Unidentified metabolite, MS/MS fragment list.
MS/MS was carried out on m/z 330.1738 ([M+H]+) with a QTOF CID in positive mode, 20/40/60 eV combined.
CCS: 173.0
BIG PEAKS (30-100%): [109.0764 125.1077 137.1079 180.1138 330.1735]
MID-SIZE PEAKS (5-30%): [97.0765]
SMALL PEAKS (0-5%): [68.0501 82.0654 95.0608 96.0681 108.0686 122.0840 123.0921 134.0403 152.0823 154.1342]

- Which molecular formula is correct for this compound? C17H20FN5O
- Propose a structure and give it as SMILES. CCn1nc(C)c(CNC(=O)NCc2ccc(C#N)cc2F)c1C
- Name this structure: 1-[(4-cyano-2-fluorophenyl)methyl]-3-[(1-ethyl-3,5-dimethyl-1H-pyrazol-4-yl)methyl]urea
